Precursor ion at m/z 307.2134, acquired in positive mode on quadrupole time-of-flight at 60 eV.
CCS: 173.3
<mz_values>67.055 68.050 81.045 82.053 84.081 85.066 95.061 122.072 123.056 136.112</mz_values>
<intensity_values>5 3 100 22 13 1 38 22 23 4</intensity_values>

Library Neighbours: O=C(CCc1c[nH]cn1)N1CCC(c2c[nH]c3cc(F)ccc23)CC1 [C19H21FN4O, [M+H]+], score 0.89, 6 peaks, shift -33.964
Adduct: [M+H]+
Candidate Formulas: C9H26N10S (-0.5 ppm), C16H26N4O2 (+1.8 ppm), C13H27FN4O3 (-1.9 ppm); 11 CHNOPSFCl formulas within 10 ppm
Formula: C16H26N4O2
Groups: amide, methoxy, tertiary amine, pyrrolidine, imidazole
Smiles: COC1CCN(C2CCCC2NC(=O)CCc2c[nH]cn2)C1
